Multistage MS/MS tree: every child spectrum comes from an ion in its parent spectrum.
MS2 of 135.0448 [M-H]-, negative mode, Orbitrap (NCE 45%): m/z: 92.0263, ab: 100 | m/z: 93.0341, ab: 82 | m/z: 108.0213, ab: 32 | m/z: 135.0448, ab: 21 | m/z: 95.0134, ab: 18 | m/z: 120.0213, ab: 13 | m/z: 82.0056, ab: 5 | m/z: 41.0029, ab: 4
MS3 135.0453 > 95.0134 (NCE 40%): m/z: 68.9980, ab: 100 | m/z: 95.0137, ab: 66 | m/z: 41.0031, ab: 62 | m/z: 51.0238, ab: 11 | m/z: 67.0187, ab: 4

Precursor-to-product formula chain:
C8H7O2- -(C3H4)-> C5H3O2-
Which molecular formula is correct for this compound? C8H8O2
Compound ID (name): 4'-Hydroxyacetophenone
Any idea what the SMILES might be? CC(=O)c1ccc(O)cc1
